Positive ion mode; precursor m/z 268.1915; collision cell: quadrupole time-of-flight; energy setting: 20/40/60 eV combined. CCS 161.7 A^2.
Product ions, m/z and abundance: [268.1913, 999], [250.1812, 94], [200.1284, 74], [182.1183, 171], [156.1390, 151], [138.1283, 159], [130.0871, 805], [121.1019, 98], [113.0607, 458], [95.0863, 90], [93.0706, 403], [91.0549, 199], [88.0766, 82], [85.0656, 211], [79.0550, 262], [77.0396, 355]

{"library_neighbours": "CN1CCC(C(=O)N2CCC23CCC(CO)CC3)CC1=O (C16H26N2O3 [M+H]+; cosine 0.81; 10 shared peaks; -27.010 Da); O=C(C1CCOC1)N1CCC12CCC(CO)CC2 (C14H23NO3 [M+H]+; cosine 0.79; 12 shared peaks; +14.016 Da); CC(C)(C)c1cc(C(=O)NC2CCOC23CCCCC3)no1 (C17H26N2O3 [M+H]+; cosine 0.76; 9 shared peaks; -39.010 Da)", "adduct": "[M+H]+", "formula": "C15H25NO3", "smiles": "O=C(NC(C1CC1)C(CO)C1CC1)C1CCCOC1"}
